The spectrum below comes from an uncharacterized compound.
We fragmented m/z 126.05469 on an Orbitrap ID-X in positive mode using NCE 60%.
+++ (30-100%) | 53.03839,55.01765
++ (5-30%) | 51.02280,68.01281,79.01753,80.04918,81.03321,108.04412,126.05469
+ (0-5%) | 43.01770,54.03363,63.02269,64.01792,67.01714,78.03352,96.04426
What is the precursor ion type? [M+H]+. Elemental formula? C6H7NO2. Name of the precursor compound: 6-(hydroxymethyl)pyridin-3-ol. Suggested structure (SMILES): OCc1ccc(O)cn1. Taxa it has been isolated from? Codonopsis pilosula.
